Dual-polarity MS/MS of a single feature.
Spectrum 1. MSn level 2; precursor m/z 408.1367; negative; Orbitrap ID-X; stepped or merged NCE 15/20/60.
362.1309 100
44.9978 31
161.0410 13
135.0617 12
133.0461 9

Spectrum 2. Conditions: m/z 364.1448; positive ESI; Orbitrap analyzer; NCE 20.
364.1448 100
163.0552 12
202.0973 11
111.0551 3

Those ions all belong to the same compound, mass 363.1385 from 408.1367 as [M+HCOO]-; 363.1375 from 364.1448 as [M+H]+.
{"formula": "C21H18FN3O2", "fragments": "from the [M+H]+ precursor, 202.0973 C11H12N3O+, 163.0552 C10H8FO+, 111.0551 C5H7N2O+", "smiles": "C1(C(=O)Nc2ccc(Oc3nccc(C)n3)cc2)CC1c1ccc(F)cc1"}
